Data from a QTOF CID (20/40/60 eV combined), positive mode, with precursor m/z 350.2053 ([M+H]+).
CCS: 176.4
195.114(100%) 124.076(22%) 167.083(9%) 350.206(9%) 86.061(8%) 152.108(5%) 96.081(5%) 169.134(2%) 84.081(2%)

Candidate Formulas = C16H26F3N3O2 (+0.9 ppm), C14H23N9O2 (+1.6 ppm), C16H32ClN3OS (+7.3 ppm), C12H22F3N9 (+8.6 ppm), C14H28FN5O2S (+9.3 ppm); 29 CHNOPSFCl formulas within 10 ppm
Formula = C16H26F3N3O2
Fragments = 195.114 C10H15N2O2+; 167.083 C8H11N2O2+; 96.081 C6H10N+; 86.061 C4H8NO+
Smiles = CCC(C)C(NC(=O)N1CCC(N2CCCC2=O)CC1)C(F)(F)F
